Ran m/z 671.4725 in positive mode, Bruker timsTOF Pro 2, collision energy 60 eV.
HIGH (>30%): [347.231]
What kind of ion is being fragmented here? [2M+Na]+
Exact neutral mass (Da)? 324.2413
Formula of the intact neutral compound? C18H32N2O3
Annotate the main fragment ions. 347.231 C18H32N2NaO3+
